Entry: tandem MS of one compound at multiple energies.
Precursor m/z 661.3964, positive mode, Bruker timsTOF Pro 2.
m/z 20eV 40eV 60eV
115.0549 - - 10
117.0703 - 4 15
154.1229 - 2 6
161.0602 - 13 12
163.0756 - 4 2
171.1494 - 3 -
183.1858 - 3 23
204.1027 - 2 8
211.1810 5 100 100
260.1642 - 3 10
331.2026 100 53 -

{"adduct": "[2M+H]+", "fragments": "331.2026 C19H27N2O3+; 260.1642 C16H22NO2+; 161.0602 C10H9O2+; 117.0703 C9H9+", "formula": "C19H26N2O3", "smiles": "CC(C)CN1CCN(C(=O)c2ccccc2OC2CC2)C(C)C1=O"}
